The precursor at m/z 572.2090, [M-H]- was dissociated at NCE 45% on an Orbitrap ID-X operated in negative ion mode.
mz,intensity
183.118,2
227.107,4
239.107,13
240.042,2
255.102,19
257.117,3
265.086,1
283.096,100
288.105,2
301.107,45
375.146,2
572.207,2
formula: C33H35NO6S
fragments: 283.096 C17H15O4-, 255.102 C16H15O3-, 239.107 C16H15O2-, 227.107 C15H15O2-
rdbe: 17
class: Benzene and substituted derivatives / Anilides
groups: amide; sulfone; phenol; benzene ring
smiles: CC(C)c1ccccc1Cc1cc(C(=O)Nc2ccc(S(=O)(=O)c3ccccc3C(C)(C)C)cc2)c(O)c(O)c1O
name: TW-37
